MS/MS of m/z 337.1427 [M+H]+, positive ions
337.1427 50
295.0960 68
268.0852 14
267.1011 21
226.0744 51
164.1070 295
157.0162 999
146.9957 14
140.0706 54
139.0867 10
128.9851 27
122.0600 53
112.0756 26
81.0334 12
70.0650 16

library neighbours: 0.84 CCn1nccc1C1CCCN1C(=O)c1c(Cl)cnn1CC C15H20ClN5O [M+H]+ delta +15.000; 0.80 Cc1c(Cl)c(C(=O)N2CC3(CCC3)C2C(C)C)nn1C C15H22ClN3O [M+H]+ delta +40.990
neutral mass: 336.1353
formula: C16H21ClN4O2
rdbe: 8
name: 5-[1-(4-CHLORO-1-ETHYL-1H-PYRAZOLE-5-CARBONYL)PYRROLIDIN-2-YL]-3-(PROPAN-2-YL)-1,2-OXAZOLE
smiles: n1(CC)ncc(Cl)c1C(=O)N1CCCC1c1cc(C(C)C)no1
instrument: Orbitrap ID-X
collision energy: NCE 30%
